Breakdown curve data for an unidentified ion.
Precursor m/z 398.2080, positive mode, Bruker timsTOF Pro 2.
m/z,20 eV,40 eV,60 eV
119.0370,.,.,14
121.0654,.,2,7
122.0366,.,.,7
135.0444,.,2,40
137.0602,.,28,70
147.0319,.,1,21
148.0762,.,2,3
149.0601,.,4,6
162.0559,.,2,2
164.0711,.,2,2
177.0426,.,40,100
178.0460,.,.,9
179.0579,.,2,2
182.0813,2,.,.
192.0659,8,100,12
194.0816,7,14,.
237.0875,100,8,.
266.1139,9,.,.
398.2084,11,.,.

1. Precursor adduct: [M+H]+
2. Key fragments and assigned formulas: 237.0875 C11H13N2O4+; 194.0816 C10H12NO3+; 192.0659 C10H10NO3+; 147.0319 C8H5NO2+; 137.0602 C8H9O2+; 135.0444 C8H7O2+; 119.0370 C7H5NO+
3. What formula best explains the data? C22H27N3O4
4. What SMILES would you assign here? c1cc(CNC(=O)N2CC(C)(C)C2c2ccccc2)cc(OC)c1OCC(N)=O
5. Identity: N-{[4-(carbamoylmethoxy)-3-methoxyphenyl]methyl}-3,3-dimethyl-2-phenylazetidine-1-carboxamide
